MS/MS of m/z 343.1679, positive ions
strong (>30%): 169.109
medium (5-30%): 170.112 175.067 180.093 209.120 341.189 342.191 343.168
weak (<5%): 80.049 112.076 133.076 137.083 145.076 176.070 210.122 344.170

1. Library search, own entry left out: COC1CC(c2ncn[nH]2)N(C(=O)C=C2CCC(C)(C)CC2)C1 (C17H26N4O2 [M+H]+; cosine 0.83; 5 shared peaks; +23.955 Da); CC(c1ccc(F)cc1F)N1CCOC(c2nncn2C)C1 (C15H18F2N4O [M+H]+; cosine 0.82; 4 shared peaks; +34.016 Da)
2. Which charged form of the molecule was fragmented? [M+H]+
3. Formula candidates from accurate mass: C17H19FN6O (+0.5 ppm), C13H24F2N2O6 (+1.1 ppm), C19H28ClFS (+6.4 ppm); 54 CHNOPSFCl formulas within 10 ppm
4. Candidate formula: C17H19FN6O
5. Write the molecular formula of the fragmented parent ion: C17H20FN6O+
6. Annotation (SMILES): COC1CN(Cc2c[nH]nc2-c2ccc(F)cc2)CC1c1c[nH]nn1
7. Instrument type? Bruker timsTOF Pro 2
8. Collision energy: 20 eV
9. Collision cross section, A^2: 176.4
